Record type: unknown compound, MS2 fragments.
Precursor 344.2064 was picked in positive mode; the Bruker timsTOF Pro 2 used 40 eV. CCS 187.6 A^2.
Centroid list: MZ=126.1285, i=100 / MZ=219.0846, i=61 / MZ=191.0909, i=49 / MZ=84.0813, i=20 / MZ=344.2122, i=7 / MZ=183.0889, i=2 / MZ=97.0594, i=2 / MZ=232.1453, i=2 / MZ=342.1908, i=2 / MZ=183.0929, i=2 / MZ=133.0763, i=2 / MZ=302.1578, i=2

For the [M+Na]+ case the neutral comes to 344.2064 - 22.9892 = 321.2172 Da.
Mass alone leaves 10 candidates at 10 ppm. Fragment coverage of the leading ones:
C16H27N5O2 +2.2 ppm, 98%
C15H31NO6 +6.4 ppm, 97%
C14H26F3N5 +9.8 ppm, 98%
Candidates C16H27N5O2 and C14H26F3N5 share identical fragment coverage; final call C16H27N5O2 (+2.2 ppm, RDBE 6).
MS2 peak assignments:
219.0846 C8H12N4NaO2+, loss of C8H15N
191.0909 C7H12N4NaO+, loss of C9H15NO
126.1285 C8H16N+, loss of C8H11N4NaO2
84.0813 C5H10N+, loss of C11H17N4NaO2; tetrahydropyridinium (piperidine type)
Cleavage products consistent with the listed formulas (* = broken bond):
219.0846 *C(=O)Nc1ccn(CC(=O)NCC)n1
191.0909 *Nc1ccn(CC(=O)NCC)n1
126.1285 *C1CCCCN1C(C)C
Hit: N-{1-[(ethylcarbamoyl)methyl]-1H-pyrazol-3-yl}-1-(propan-2-yl)piperidine-2-carboxamide, C16H27N5O2, C1CCCC(C(=O)Nc2ccn(CC(=O)NCC)n2)N1C(C)C
